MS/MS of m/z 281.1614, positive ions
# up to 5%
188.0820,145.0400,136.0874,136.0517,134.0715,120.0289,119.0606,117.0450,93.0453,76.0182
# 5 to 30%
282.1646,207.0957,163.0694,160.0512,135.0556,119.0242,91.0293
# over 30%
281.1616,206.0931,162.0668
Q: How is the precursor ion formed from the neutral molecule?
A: [M+H]+
Q: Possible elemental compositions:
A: C13H20N4O3 (+2.1 ppm), C13H28O2S2 (+3.8 ppm), C12H25ClN2O3 (-4.5 ppm); 12 CHNOPSFCl formulas within 10 ppm
Q: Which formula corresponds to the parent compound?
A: C13H20N4O3
Q: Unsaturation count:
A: 6
Q: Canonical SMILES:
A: CC(O)CNC(=O)Nc1ccc(N2CCOCC2)nc1
Q: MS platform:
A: Bruker timsTOF Pro 2
Q: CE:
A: stepped 20/40/60 eV
Q: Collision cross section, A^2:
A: 170.3
